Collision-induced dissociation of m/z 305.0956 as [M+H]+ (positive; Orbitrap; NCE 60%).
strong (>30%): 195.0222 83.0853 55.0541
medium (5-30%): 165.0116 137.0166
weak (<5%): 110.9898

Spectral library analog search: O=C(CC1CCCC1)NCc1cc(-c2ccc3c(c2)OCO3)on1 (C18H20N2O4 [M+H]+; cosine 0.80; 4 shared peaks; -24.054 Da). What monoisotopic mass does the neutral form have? 304.0882. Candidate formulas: C15H16N2O3S (+0.5 ppm), C9H17N6O2PS (+3.9 ppm), C10H16F4N2O2S (+4.8 ppm); 31 CHNOPSFCl formulas within 5 ppm. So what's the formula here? C15H16N2O3S. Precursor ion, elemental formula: C15H17N2O3S+. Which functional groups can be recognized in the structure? amide, benzene ring, thiazole. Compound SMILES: O=C(Nc1nc2cc3c(cc2s1)OCO3)C1CCCCC1.
